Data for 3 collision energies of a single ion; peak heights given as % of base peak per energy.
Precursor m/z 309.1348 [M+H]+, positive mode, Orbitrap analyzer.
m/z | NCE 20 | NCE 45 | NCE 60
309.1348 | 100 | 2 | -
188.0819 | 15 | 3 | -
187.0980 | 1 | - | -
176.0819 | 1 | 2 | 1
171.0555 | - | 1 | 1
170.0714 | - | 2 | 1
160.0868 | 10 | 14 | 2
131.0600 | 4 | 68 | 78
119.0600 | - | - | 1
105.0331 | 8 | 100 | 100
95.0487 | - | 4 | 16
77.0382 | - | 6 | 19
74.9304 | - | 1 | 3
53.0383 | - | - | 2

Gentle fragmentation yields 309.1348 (C17H17N4O2+) as the main ion, while stronger fragmentation makes 105.0331 (C7H5O+) the main ion.
{"fragments": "188.0819 C10H10N3O+, 160.0868 C9H10N3+, 131.0600 C8H7N2+, 105.0331 C7H5O+, 77.0382 C6H5+", "formula": "C17H16N4O2", "smiles": "NC(=O)Cn1c(CNC(=O)c2ccccc2)nc2ccccc21"}
